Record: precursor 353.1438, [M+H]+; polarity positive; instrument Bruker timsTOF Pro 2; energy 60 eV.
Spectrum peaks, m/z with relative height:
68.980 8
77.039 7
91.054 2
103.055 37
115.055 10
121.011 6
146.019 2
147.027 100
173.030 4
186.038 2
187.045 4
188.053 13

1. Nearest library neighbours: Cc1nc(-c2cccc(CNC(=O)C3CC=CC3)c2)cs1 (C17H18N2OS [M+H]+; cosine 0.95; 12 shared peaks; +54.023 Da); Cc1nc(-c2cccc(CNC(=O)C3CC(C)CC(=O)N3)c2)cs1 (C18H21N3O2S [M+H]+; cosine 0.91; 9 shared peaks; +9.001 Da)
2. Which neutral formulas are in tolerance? C19H20N4OS (+2.1 ppm), C10H24Cl2F2N6O (+2.4 ppm), C16H26F2O2S2 (+6.5 ppm), C11H18F6N4O2 (+8.9 ppm), C13H24F4O4S (+9.6 ppm); 77 CHNOPSFCl formulas within 10 ppm
3. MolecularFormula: C19H20N4OS
4. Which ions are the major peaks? 188.053 C11H10NS+; 173.030 C10H7NS+; 103.055 C8H7+; 77.039 C6H5+; 68.980 C3HS+
5. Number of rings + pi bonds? 12
6. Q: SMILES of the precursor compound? C#CCCC1(CCC(=O)NCc2cccc(-c3csc(C)n3)c2)N=N1
7. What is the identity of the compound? 3-[3-(but-3-yn-1-yl)-3H-diazirin-3-yl]-N-{[3-(2-methyl-1,3-thiazol-4-yl)phenyl]methyl}propanamide
